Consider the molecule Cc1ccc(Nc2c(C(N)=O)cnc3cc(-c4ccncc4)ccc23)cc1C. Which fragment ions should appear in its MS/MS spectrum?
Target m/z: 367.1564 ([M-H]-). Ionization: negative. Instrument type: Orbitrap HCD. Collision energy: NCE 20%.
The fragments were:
+++ (over 30%) | 367.1547 [C23H19N4O-]
++ (5 to 30%) | 324.1494 [C22H18N3-]
